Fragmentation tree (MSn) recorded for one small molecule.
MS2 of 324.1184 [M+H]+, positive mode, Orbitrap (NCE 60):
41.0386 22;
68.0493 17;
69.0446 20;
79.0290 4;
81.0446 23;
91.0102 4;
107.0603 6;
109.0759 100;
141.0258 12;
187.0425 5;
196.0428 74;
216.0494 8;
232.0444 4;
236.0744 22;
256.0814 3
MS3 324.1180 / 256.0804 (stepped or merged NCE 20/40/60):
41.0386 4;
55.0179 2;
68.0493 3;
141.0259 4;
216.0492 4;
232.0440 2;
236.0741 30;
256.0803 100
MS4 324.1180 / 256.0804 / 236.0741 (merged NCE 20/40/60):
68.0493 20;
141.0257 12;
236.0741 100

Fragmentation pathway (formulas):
C13H13F3N7+, minus C3H4N2 gives C10H9F3N5+, minus FH gives C10H8F2N5+
{"formula": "C13H12F3N7", "smiles": "FC(F)(F)c1nnc2ccc(N3CC(Cn4ccnc4)C3)nn12"}
